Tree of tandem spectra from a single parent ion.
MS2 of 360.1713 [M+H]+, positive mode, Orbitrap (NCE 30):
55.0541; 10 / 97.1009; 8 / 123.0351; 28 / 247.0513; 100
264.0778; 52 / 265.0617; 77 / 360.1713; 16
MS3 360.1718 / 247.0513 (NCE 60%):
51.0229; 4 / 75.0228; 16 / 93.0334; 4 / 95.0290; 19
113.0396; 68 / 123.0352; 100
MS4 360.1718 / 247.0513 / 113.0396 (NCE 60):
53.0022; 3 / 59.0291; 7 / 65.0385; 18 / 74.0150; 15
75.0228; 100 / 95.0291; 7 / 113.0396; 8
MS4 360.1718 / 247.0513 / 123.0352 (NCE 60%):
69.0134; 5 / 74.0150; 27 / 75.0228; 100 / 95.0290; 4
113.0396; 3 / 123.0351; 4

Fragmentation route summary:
C19H23FN3O3+, minus C7H15N gives C12H8FN2O3+
Formula	C19H22FN3O3
Smiles	n1c(C(=O)NC2CCCCCC2)c(OC)cc(=O)n1-c1ccc(F)cc1
